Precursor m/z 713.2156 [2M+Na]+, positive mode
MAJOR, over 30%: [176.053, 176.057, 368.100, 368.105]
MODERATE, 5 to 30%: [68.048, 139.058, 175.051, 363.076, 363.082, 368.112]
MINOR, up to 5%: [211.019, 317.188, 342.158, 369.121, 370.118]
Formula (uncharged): C17H16FN3O4. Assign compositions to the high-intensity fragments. 68.048 C2H7NNa+. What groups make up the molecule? amide; alcohol; benzene ring; pyrrolidine; aryl fluoride. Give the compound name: (3R,5R)-1-(6-fluoro-2H-chromene-3-carbonyl)-5-(3-methyl-1,2,4-oxadiazol-5-yl)pyrrolidin-3-ol. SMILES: Cc1noc(C2CC(O)CN2C(=O)C2=Cc3cc(F)ccc3OC2)n1. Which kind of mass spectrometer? Bruker timsTOF Pro 2. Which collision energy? 40 eV. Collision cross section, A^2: 251.0.
